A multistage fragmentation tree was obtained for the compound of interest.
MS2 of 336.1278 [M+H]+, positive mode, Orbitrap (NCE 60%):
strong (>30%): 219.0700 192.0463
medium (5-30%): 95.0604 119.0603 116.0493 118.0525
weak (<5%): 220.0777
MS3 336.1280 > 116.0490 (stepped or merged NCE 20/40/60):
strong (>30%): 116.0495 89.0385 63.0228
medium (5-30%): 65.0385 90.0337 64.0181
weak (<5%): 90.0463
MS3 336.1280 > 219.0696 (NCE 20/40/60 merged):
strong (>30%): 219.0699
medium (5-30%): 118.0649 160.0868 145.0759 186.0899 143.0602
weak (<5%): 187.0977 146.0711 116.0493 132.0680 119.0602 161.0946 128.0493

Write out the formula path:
C18H18N5S+ -(C10H12N4S)-> C8H6N+
C18H18N5S+ -(C8H7N)-> C10H11N4S+
formula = C18H17N5S
smiles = CCn1c(SCc2ccccc2C#N)nnc1-c1ccc(N)cc1
name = 2-({[5-(4-aminophenyl)-4-ethyl-4H-1,2,4-triazol-3-yl]sulfanyl}methyl)benzonitrile
